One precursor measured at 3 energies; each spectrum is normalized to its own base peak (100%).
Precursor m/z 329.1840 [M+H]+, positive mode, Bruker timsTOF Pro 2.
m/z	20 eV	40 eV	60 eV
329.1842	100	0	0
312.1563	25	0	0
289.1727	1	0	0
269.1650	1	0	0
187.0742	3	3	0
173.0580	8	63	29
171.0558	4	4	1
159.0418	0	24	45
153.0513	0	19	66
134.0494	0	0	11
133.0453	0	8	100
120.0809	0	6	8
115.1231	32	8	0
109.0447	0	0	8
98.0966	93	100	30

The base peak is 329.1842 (C17H24F3N2O+) when the collision energy is low and 133.0453 (C9H6F+) when it is high.
1. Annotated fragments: 312.1563 C17H21F3NO+; 173.0580 C9H8F3+; 159.0418 C8H6F3+; 153.0513 C9H7F2+; 133.0453 C9H6F+; 115.1231 C6H15N2+; 98.0966 C6H12N+
2. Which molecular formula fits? C17H23F3N2O
3. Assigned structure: CC(CC(=O)N1CCC(N)CC1C)c1cccc(C(F)(F)F)c1
